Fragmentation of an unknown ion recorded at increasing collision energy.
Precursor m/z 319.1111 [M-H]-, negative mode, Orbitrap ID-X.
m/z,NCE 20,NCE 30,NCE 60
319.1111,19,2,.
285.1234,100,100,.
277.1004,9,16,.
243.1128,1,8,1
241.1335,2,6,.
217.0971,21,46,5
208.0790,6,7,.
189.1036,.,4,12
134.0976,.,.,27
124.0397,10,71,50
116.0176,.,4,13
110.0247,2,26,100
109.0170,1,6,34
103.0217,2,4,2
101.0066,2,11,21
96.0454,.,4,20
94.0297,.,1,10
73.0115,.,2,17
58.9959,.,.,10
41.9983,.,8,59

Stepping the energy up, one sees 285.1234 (C16H17N2O3-) lose its lead to 110.0247 (C5H4NO2-).
1. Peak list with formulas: 285.1234 C16H17N2O3-; 277.1004 C14H17N2O2S-; 217.0971 C12H13N2O2-; 189.1036 C11H13N2O-; 134.0976 C9H12N-; 124.0397 C6H6NO2-; 116.0176 C4H6NOS-; 110.0247 C5H4NO2-
2. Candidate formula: C16H20N2O3S
3. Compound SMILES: Cc1cc(C)c(NC(=O)CN2C(=O)CSC(C)C2=O)c(C)c1
